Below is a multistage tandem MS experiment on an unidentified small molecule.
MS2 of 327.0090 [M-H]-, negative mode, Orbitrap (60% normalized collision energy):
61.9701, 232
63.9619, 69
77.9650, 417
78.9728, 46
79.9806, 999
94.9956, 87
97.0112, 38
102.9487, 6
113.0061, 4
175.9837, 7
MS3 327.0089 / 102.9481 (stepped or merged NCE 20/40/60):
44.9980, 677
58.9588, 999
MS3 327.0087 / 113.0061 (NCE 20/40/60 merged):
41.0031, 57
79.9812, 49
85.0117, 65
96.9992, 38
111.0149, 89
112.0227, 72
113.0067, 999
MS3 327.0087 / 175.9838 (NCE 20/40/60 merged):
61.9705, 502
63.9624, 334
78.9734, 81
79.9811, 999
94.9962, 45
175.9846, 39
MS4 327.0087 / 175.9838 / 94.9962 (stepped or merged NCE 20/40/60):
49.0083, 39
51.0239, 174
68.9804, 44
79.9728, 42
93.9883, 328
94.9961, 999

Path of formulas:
C10H10F3N2O3S2-, minus C5H4F3NO gives C5H6NO2S2-, minus H3NO2S gives C5H3S-
What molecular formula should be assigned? C10H11F3N2O3S2. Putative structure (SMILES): NS(=O)(=O)c1ccc(CC(=O)NC2(C(F)(F)F)CC2)s1.
